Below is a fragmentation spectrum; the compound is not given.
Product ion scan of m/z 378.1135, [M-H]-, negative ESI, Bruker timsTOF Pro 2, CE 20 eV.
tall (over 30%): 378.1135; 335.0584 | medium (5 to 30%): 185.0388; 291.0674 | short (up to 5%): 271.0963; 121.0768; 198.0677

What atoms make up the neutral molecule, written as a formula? C17H21N3O5S
Substructures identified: carboxylic acid; aniline nitrogen; sulfonamide; benzene ring; pyrazole
Molecular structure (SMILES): CC(C)Oc1c(NS(=O)(=O)c2c(C3CC3)cnn2C)cccc1C(=O)O
